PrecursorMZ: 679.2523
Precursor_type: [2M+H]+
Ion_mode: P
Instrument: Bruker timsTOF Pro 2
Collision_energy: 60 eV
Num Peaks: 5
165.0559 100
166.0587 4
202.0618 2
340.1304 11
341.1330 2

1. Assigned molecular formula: C18H17N3O4
2. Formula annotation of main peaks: 340.1304 C18H18N3O4+, 165.0559 C9H9O3+
3. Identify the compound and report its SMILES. COc1ccc(C(=O)Nc2cccc(-c3nnc(C)o3)c2)c(OC)c1
